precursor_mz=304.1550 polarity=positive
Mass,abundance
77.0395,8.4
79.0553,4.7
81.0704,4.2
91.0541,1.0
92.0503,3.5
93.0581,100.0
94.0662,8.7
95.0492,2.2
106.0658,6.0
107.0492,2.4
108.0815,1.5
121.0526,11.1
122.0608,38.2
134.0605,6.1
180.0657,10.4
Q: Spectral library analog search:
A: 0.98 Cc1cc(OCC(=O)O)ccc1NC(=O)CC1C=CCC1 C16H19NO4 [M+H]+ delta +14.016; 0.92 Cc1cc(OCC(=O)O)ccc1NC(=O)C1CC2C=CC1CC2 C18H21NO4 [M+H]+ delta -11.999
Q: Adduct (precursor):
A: [M+H]+
Q: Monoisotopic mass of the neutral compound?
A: 303.1471
Q: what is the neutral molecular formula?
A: C17H21NO4
Q: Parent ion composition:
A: C17H22NO4+
Q: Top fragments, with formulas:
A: 180.0657 C9H10NO3+; 122.0608 C7H8NO+; 121.0526 C7H7NO+; 94.0662 C6H8N+; 93.0581 C6H7N+
Q: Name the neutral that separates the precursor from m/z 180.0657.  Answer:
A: C8H12O
Q: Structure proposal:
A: Cc1cc(OCC(=O)O)ccc1NC(=O)CC1=CCCCC1
Q: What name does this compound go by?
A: 2-{4-[2-(cyclohex-1-en-1-yl)acetamido]-3-methylphenoxy}acetic acid
Q: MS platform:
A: Bruker timsTOF Pro 2
Q: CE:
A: 60 eV
Q: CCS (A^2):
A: 177.4
